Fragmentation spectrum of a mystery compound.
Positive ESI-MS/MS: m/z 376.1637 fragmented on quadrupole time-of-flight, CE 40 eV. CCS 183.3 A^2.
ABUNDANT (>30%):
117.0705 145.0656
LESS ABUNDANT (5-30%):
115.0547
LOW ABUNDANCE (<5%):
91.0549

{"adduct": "[M+H]+", "neutral_mass": "375.1558", "precursor_ion": "C20H21F3N3O+", "fragments": "145.0656 C10H9O+; 115.0547 C9H7+", "formula": "C20H20F3N3O", "groups": "amide; aniline nitrogen; benzene ring; pyridine; piperazine; trifluoromethyl", "name": "1-(2,3-dihydro-1H-indene-4-carbonyl)-4-[5-(trifluoromethyl)pyridin-2-yl]piperazine", "smiles": "c1cc2c(c(C(=O)N3CCN(c4ccc(C(F)(F)F)cn4)CC3)c1)CCC2"}
